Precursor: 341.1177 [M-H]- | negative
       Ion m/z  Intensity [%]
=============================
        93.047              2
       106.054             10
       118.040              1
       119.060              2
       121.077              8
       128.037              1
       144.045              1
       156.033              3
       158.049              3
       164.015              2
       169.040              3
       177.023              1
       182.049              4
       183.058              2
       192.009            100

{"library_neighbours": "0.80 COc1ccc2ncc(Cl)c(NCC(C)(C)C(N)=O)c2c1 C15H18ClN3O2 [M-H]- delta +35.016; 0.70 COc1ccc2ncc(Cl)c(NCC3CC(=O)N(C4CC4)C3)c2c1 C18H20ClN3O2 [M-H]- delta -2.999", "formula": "C18H19ClN4O", "smiles": "COc1ccc2ncc(Cl)c(N3CCC(c4ncc[nH]4)CC3)c2c1", "name": "3-chloro-4-[4-(1H-imidazol-2-yl)piperidin-1-yl]-6-methoxyquinoline", "instrument": "Bruker timsTOF Pro 2", "collision_energy": "60 eV", "ccs": "176.0"}
